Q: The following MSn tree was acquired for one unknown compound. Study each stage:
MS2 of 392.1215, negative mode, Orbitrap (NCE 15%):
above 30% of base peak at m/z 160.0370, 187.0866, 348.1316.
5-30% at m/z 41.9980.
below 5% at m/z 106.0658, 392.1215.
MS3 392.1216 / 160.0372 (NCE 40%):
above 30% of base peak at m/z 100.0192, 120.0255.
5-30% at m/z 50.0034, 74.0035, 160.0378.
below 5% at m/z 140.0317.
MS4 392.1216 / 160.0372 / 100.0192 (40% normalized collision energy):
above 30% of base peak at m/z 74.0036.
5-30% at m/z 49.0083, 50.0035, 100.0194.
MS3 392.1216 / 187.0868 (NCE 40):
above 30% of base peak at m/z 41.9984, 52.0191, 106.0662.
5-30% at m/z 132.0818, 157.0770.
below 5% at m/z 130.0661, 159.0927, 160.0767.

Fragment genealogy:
C19H17F3N3O3-, minus C12H12N2O3 gives C7H5F3N-, minus F3H3 gives C7H2N-
C19H17F3N3O3-, minus C8H6F3NO2 gives C11H11N2O-
Ion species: [M-H]-. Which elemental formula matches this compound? C19H18F3N3O3. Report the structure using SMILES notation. FC(F)(F)c1ccccc1NC(=O)NCC1CN(c2ccc(C)cc2)C(=O)O1.
